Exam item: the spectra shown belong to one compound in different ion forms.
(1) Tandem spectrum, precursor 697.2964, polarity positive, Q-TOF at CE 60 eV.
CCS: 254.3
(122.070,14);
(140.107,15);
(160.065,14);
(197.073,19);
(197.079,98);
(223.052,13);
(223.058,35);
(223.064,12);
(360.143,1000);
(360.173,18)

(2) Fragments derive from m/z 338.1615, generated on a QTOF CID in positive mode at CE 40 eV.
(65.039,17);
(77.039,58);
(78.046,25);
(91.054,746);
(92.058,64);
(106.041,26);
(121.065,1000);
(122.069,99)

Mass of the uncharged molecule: 337.1536 from 697.2964 as [2M+Na]+; 337.1542 from 338.1615 as [M+H]+.
FORMULA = C18H19N5O2
FRAGMENTS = from the [2M+Na]+ precursor, 360.143 C18H19N5NaO2+
SMILES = COc1cccc(CNC(=O)Nc2ncn(Cc3ccccc3)n2)c1
